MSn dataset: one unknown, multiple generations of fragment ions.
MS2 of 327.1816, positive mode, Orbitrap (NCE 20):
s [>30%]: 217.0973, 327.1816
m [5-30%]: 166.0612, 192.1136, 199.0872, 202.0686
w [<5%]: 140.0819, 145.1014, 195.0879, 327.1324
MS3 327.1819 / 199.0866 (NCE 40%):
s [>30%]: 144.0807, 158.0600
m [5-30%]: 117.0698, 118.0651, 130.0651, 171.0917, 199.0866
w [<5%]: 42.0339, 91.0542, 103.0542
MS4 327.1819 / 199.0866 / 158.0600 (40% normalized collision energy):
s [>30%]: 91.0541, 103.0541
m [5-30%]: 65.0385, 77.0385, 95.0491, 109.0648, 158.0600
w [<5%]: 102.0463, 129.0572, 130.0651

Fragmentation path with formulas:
C18H23N4O2+, minus C6H12N2O gives C12H11N2O+, minus C2H3N gives C10H8NO+
1. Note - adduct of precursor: [M+H]+
2. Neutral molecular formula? C18H22N4O2
3. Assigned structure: Cc1cccc(-c2nc(C(=O)N3CC(=O)N(C)C(C)C3)c(C)[nH]2)c1
